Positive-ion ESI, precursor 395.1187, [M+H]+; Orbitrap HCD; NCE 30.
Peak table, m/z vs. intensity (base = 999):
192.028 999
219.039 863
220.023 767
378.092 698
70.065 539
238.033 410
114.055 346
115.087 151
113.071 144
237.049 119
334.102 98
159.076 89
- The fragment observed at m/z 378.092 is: C17H17FN3O4S+
- Molecular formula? C17H19FN4O4S
- Notes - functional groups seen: carboxylic acid; amide; urea; benzene ring; thiazole; aryl fluoride
- Tentative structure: NC(=O)NCCCC(NC(=O)Cc1csc(-c2ccccc2F)n1)C(=O)O
